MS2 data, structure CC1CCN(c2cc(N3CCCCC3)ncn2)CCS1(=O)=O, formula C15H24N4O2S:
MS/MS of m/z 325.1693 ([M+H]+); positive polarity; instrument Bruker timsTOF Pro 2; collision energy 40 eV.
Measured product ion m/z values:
tall [> 30 %]: 325.1696 [C15H25N4O2S+], 261.2076 [C15H25N4+], 191.1295 [C10H15N4+]. medium [5–30 %]: 205.1452 [C11H17N4+], 259.1919 [C15H23N4+], 231.1608 [C13H19N4+], 207.1607 [C11H19N4+], 178.1310.
Collision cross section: 177.8
